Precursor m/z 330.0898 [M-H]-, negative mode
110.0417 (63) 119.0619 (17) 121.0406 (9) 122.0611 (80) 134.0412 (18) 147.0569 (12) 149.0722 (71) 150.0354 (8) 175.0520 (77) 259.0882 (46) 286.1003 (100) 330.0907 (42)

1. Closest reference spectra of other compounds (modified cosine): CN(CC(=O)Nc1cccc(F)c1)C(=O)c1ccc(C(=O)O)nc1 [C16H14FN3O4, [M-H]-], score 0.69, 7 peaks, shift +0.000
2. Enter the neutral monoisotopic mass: 331.0968
3. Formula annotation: C16H14FN3O4
4. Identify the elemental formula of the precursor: C16H13FN3O4-
5. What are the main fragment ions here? 286.1003 C15H13FN3O2-; 259.0882 C14H12FN2O2-
6. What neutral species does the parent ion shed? CO2 (carbon dioxide) to 286.1003
7. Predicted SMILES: O=C(O)C1CCCN1C(=O)c1ccc(=O)n(-c2ccc(F)cc2)n1
8. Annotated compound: 1-[1-(4-fluorophenyl)-6-oxo-1,6-dihydropyridazine-3-carbonyl]pyrrolidine-2-carboxylic acid
9. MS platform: Bruker timsTOF Pro 2
10. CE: 20/40/60 eV combined
11. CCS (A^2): 173.7
